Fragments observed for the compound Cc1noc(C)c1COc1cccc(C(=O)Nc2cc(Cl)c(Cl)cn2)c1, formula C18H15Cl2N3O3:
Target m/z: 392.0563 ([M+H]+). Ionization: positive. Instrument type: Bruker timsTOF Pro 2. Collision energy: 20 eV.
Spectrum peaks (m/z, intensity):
intense (>30%): m/z 121.0288 [C7H5O2+], 230.0816 [C13H12NO3+], 392.0568 [C18H16Cl2N3O3+]
moderate (5-30%): m/z 110.0604 [C6H8NO+], 264.9938 [C12H7Cl2N2O+], 283.0044 [C12H9Cl2N2O2+], 374.0461 [C18H14Cl2N3O2+]
faint (<5%): m/z 248.0928
